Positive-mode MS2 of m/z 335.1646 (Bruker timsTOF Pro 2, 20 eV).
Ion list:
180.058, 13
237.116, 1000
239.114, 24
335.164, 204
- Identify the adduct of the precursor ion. [M+H]+
- Formula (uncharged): C17H23ClN4O
- Propose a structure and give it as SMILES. CCc1nnc(CN2CCCN(c3cccc(Cl)c3C)CC2)o1
- Known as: 1-(3-chloro-2-methylphenyl)-4-[(5-ethyl-1,3,4-oxadiazol-2-yl)methyl]-1,4-diazepane
